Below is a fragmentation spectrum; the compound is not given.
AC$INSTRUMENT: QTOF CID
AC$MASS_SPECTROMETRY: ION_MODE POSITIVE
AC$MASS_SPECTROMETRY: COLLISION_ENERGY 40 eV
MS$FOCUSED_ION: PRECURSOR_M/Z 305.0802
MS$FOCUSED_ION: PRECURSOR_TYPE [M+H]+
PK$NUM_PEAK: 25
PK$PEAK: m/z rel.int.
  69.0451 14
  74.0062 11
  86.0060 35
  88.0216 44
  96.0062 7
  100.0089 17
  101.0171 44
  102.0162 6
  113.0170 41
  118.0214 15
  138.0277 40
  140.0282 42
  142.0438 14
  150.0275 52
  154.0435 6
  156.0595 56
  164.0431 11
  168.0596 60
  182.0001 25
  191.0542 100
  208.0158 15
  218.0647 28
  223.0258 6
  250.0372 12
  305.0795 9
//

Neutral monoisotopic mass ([M+H]+): 305.0802 - 1.0073 = 304.0729 Da
Formula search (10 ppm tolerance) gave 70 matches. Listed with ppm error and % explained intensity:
C11H16N2O6S +0.1 ppm, 96%
C10H11F3N6S +3.7 ppm, 100%
C12H17FN2O2S2 +4.5 ppm, 96%
The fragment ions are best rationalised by C10H11F3N6S (delta +3.7 ppm, RDBE 7).
Product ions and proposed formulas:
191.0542 C6H6F3N4+, loss of C4H6N2S
168.0596 C7H10N3S+, loss of C3H2F3N3
156.0595 C6H10N3S+, loss of C4H2F3N3
150.0275 C4H3F3N3+, loss of C6H9N3S
140.0282 C5H6N3S+, loss of C5H6F3N3
138.0277 C3H3F3N3+, loss of C7H9N3S
113.0170 C4H5N2S+, loss of C6H7F3N4
101.0171 C3H5N2S+, loss of C7H7F3N4
100.0089 C3H4N2S+, loss of C7H8F3N4
Product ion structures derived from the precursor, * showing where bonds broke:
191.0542 *N1CCn2c(nnc2C(F)(F)F)C1
168.0596 *CCN(C*)c1nc(CC)ns1
138.0277 *c1nnc(C(F)(F)F)n1*
113.0170 *c1nc(CC)ns1
This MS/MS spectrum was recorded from CCc1nsc(N2CCn3c(nnc3C(F)(F)F)C2)n1, which has the formula C10H11F3N6S.
